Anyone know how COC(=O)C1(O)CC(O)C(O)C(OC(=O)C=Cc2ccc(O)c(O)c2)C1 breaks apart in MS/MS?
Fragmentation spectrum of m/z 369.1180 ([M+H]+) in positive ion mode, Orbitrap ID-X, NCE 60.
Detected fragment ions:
m_z: 63.0227 | h: 0.04
m_z: 79.0539 | h: 0.07
m_z: 89.0383 | h: 0.38
m_z: 107.0490 | h: 0.09
m_z: 117.0333 | h: 0.44
m_z: 135.0439 | h: 0.92
m_z: 145.0283 | h: 0.50
m_z: 163.0390 | h: 1.00
